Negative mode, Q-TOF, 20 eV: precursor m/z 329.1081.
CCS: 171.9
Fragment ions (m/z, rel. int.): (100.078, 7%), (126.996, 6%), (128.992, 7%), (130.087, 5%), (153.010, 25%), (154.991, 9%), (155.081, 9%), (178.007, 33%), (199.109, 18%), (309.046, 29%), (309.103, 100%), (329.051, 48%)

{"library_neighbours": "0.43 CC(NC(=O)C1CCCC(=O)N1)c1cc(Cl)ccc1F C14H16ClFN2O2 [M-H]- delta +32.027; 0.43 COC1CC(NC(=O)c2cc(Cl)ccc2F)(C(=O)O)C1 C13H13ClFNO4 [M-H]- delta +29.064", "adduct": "[M-H]-", "candidate_formulas": "C12H23FO7S (+1.6 ppm), C15H20ClFN2O3 (+2.2 ppm), C12H18N4O7 (-6.6 ppm); 65 CHNOPSFCl formulas within 10 ppm", "formula": "C15H20ClFN2O3", "precursor_ion": "C15H19ClFN2O3-", "fragments": "309.103 C15H18ClN2O3-; 199.109 C9H15N2O3-; 100.078 C5H10NO-", "neutral_losses": "FH (hydrogen fluoride) to 309.103", "smiles": "CC1CN(C(=O)NC(C)c2c(F)cccc2Cl)CC(CO)O1", "name": "N-[1-(2-chloro-6-fluorophenyl)ethyl]-2-(hydroxymethyl)-6-methylmorpholine-4-carboxamide"}
